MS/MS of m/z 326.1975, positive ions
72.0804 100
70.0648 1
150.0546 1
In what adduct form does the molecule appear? [M+H]+. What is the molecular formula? C18H23N5O. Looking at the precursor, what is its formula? C18H24N5O+. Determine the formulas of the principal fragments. 72.0804 C4H10N+. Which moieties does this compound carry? amide, tertiary amine, benzene ring, imidazole. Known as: N-{1-[2-(dimethylamino)ethyl]-1H-benzimidazol-5-yl}-3-(1H-pyrrol-1-yl)propanamide. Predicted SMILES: CN(C)CCn1cnc2cc(NC(=O)CCn3cccc3)ccc21. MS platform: Orbitrap ID-X. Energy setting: NCE 30.
